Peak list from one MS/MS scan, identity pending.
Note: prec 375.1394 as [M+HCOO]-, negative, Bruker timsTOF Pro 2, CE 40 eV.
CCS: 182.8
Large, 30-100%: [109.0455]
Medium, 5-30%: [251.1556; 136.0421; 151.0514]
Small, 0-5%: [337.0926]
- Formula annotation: C15H23FN2O3S
- Assigned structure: CC(C)N(CCCNC(=O)Cc1ccc(F)cc1)S(C)(=O)=O
